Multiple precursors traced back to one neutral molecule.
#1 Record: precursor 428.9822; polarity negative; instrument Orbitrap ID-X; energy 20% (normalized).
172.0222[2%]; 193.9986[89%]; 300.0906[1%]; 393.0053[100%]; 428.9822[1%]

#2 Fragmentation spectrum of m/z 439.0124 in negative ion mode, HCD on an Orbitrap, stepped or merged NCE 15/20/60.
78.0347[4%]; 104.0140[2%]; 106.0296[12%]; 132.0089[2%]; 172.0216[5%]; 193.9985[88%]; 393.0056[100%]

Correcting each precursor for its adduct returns 394.0128 from 428.9822 as [M+Cl]-, 394.0142 from 439.0124 as [M+HCOO]-.
Elemental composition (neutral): C15H8ClF5N2O3. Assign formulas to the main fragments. from the [M+Cl]- precursor, 393.0053 C15H7ClF5N2O3-; 193.9986 C7H4ClF3N-. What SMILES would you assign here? FC1(F)Oc2ccc(NC(=O)Nc3ccc(Cl)c(C(F)(F)F)c3)cc2O1.
